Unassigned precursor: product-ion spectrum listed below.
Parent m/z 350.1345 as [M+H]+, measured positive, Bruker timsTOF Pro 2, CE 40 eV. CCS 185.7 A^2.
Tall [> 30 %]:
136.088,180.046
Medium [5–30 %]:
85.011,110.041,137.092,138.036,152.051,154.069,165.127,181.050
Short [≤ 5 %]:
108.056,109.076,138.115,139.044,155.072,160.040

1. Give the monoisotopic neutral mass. 349.1260
2. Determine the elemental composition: C17H20FN3O2S
3. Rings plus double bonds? 9
4. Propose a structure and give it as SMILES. N(CCc1csc(C(C)C)n1)C(=O)c1ccc(F)c(NC(C)=O)c1
5. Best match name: 3-acetamido-4-fluoro-N-{2-[2-(propan-2-yl)-1,3-thiazol-4-yl]ethyl}benzamide
